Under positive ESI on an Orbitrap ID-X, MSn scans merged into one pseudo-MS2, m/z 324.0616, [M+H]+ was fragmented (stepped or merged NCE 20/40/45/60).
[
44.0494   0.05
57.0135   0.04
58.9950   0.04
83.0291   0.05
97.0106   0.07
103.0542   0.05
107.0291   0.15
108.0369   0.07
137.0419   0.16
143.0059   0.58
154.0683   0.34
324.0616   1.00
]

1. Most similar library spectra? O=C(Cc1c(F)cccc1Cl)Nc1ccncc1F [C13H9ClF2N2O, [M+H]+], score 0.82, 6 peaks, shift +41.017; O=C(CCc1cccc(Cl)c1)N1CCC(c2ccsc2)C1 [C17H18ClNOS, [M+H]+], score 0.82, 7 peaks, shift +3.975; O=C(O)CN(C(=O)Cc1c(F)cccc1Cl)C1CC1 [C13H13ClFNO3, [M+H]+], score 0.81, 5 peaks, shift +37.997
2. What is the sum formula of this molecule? C16H15ClFNOS
3. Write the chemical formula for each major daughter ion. 154.0683 C8H12NS+, 143.0059 C7H5ClF+, 137.0419 C8H9S+, 108.0369 C7H5F+, 107.0291 C7H4F+
4. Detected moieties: amide, benzene ring, pyrrolidine, thiophene, aryl fluoride, aryl chloride
5. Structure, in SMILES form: s1ccc(C2CCN(C(=O)Cc3c(F)cccc3Cl)C2)c1
